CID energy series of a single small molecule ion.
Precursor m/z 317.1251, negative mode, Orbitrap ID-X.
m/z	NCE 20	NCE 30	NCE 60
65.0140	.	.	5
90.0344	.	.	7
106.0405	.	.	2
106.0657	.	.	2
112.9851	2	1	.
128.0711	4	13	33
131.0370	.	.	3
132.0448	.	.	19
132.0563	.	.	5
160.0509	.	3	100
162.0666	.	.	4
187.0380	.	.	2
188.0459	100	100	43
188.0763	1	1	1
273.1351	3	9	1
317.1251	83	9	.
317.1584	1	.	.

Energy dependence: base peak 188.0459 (C9H6N3O2-) at low CE -> 160.0509 (C8H6N3O-) at high CE.
1. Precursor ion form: [M-H]-
2. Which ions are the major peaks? 188.0459 C9H6N3O2-; 160.0509 C8H6N3O-; 132.0448 C8H6NO-; 128.0711 C6H10NO2-
3. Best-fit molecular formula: C15H18N4O4
4. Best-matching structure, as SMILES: Cc1nc2cc[nH]n2c(=O)c1CC(=O)N1CCCC(C(=O)O)C1
